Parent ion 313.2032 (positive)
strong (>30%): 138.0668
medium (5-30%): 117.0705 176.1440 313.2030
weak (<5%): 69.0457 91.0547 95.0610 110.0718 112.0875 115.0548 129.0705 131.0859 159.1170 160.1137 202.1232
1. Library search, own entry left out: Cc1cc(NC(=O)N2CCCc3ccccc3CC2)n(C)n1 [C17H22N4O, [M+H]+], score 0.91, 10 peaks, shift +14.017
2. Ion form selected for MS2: [M+H]+
3. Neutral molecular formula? C18H24N4O
4. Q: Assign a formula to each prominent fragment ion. 176.1440 C12H18N+; 138.0668 C6H8N3O+; 117.0705 C9H9+
5. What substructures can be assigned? urea, benzene ring, pyrrolidine, pyrazole
6. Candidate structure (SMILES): Cc1cc(NC(=O)N2CCC(c3ccccc3)C2(C)C)n(C)n1
7. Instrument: Bruker timsTOF Pro 2
8. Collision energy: stepped 20/40/60 eV
9. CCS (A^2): 182.1
